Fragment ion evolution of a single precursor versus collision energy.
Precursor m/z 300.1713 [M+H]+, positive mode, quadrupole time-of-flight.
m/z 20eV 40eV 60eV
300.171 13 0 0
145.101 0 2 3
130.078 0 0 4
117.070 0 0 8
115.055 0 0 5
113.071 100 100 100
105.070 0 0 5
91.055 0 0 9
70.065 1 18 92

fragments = 113.071 C5H9N2O+, 70.065 C4H8N+
formula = C17H21N3O2
smiles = Cc1nc(NC(=O)NCC2CCCc3ccccc32)oc1C
name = 3-(4,5-dimethyl-1,3-oxazol-2-yl)-1-[(1,2,3,4-tetrahydronaphthalen-1-yl)methyl]urea
